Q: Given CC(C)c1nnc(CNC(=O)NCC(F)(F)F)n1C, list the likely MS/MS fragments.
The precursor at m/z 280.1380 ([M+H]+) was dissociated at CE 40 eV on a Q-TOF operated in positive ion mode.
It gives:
84.0811 10
94.0656 4
95.0733 5
108.0812 5
110.0718 4 C5H8N3+
110.0972 3
111.0796 8
126.1032 29 C6H12N3+
138.1031 84 C7H12N3+
155.1298 5 C7H15N4+
166.0856 7
181.1089 100 C8H13N4O+
Ion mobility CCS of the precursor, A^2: 160.7
